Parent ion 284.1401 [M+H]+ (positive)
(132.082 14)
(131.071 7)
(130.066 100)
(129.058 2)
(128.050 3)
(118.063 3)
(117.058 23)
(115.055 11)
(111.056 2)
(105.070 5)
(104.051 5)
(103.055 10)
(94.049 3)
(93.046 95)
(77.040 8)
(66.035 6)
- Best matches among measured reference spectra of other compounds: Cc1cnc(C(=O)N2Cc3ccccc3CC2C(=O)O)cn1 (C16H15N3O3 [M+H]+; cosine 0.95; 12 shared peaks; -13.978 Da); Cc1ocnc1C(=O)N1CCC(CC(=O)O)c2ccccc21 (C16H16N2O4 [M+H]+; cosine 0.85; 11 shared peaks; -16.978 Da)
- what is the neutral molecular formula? C16H17N3O2
- For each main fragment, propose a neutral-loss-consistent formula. 132.082 C9H10N+, 130.066 C9H8N+, 117.058 C8H7N+, 115.055 C9H7+, 103.055 C8H7+, 93.046 C5H5N2+, 77.040 C6H5+, 66.035 C4H4N+
- Anything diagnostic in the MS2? 77.040 = phenyl
- In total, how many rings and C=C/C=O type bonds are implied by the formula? 10
- Substructure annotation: amide, methoxy, benzene ring
- Assigned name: 3-methoxy-1-(5-methylpyrazine-2-carbonyl)-1,2,3,4-tetrahydroquinoline
- Write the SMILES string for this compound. COC1Cc2ccccc2N(C(=O)c2cnc(C)cn2)C1
- Which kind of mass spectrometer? Bruker timsTOF Pro 2
- CE: 60 eV
- CCS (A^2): 160.8
